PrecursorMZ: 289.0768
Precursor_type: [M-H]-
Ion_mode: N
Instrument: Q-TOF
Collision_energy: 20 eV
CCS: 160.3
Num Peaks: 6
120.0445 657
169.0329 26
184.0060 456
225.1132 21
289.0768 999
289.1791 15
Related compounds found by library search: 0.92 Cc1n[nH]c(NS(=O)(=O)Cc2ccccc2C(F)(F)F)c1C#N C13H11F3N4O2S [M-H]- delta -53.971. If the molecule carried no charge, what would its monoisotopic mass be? 290.0837. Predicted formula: C13H14N4O2S. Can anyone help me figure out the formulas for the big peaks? 184.0060 C5H4N4O2S-. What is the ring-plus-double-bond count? 9. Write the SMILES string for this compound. Cc1cccc(CS(=O)(=O)Nc2[nH]nc(C)c2C#N)c1.
